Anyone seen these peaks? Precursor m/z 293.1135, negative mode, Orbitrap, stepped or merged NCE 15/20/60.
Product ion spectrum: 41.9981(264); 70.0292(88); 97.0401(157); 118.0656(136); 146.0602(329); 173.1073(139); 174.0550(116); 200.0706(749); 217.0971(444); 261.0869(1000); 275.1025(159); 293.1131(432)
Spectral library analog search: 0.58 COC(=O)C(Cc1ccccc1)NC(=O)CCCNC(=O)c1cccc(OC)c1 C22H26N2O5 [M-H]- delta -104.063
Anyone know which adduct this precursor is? [M-H]-
Formulas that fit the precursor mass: C14H18N2O5 (-2.7 ppm), C14H21ClF2O2 (+3.3 ppm), C14H24ClFOS (-4.3 ppm); 13 CHNOPSFCl formulas within 5 ppm
Suggest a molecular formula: C14H18N2O5
Peak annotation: 261.0869 C13H13N2O4-, 217.0971 C12H13N2O2-, 200.0706 C12H10NO2-, 146.0602 C9H8NO-, 41.9981 CNO-
Which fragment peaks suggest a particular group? 41.9981 = cyanate
Best-matching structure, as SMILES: COC(=O)C(Cc1ccccc1)NC(=O)C(N)CC(=O)O
Name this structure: aspartame
